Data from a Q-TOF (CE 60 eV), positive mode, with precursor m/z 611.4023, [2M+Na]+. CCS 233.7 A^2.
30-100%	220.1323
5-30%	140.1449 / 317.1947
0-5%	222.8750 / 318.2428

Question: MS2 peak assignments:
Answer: 317.1947 C15H26N4NaO2+; 140.1449 C9H18N+
Question: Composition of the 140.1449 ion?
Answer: C9H18N+
Question: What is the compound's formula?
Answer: C15H26N4O2
Question: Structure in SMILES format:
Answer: Cn1cnnc1CC1(O)CCCN(CCOC2CCC2)C1
